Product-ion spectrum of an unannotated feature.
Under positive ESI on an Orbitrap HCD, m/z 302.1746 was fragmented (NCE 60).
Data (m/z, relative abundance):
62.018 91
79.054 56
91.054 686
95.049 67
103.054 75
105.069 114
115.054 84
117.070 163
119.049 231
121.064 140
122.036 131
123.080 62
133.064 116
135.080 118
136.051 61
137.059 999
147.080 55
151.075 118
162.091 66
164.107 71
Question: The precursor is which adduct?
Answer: [M+H]+
Question: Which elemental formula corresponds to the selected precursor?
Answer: C18H24NO3+
Question: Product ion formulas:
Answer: 151.075 C9H11O2+, 137.059 C8H9O2+, 135.080 C9H11O+, 122.036 C7H6O2+, 121.064 C8H9O+, 119.049 C8H7O+, 117.070 C9H9+, 91.054 C7H7+
Question: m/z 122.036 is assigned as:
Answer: C7H6O2+
Question: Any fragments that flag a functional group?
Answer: 91.054 = benzyl/tropylium
Question: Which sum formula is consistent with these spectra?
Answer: C18H23NO3
Question: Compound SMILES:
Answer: c1cc(CC2NCCC3=C2CC=C(OC)C3)cc(OC)c1O
